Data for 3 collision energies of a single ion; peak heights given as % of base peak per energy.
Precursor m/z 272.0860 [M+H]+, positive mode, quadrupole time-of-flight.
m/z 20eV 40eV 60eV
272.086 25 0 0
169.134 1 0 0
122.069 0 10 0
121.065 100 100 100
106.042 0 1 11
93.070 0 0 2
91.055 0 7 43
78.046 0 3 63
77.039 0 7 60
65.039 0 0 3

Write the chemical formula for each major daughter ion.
121.065 C8H9O+, 91.055 C7H7+, 78.046 C6H6+, 77.039 C6H5+
Which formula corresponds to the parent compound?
C14H13N3OS
Structure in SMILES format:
COc1ccc(CNc2ncnc3ccsc23)cc1
